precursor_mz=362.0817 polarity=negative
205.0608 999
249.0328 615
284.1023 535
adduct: [M-H]-
neutral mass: 363.0889
formula: C16H17N3O5S
fragments: 249.0328 C11H9N2O3S-
class: Organoheterocyclic compounds > Lactams > Beta lactams
smiles: C(=O)(NC1C(=O)N2C(C(=O)O)=C(C)CSC12)C(N)c1ccc(O)cc1
name: cefadroxil
instrument: Orbitrap ID-X
collision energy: 20% (normalized)
